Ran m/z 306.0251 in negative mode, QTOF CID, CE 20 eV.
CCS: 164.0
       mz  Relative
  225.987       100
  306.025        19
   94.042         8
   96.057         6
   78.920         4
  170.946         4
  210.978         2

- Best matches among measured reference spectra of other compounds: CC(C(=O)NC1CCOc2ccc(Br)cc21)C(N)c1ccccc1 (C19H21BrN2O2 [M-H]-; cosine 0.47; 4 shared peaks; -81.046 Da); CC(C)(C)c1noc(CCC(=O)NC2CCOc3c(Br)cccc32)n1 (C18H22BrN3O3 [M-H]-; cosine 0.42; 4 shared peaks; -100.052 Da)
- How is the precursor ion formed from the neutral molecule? [M-H]-
- Deduce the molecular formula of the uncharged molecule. C13H14BrN3O
- Fragment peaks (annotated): 225.987 C9H9BrNO-, 170.946 C6H4BrO-, 96.057 C4H6N3-, 94.042 C4H4N3-, 78.920 Br-
- Diagnostic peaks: 78.920 = bromide
- Propose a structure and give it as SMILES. Brc1cccc2c1OCCC2NCc1cc[nH]n1
- Compound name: 8-bromo-N-[(1H-pyrazol-3-yl)methyl]-3,4-dihydro-2H-1-benzopyran-4-amine
